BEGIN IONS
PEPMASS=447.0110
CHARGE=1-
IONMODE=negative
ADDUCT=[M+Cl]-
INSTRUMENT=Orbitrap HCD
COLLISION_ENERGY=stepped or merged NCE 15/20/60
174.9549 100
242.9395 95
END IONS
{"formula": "C20H17BrN2O3", "smiles": "COc1ccc(C(=O)Nc2cccnc2)cc1COc1ccccc1Br"}
